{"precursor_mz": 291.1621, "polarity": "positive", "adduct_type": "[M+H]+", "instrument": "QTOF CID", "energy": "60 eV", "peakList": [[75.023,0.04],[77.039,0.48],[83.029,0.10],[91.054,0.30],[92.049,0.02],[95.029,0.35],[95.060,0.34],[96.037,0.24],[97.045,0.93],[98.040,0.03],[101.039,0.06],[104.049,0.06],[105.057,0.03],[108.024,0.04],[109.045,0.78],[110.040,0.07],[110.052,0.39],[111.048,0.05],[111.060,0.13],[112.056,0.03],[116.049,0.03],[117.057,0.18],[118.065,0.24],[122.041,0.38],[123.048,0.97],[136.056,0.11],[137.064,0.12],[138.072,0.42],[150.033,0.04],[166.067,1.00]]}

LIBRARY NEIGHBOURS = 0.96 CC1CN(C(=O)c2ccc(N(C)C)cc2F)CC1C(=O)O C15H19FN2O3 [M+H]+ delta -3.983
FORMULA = C15H19FN4O
FRAGMENTS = 166.067 C9H9FNO+, 138.072 C8H9FN+, 123.048 C7H6FN+, 122.041 C7H5FN+, 109.045 C7H6F+, 97.045 C6H6F+, 95.029 C6H4F+, 77.039 C6H5+
SMILES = CN(Cc1nccn1C)C(=O)c1ccc(N(C)C)cc1F
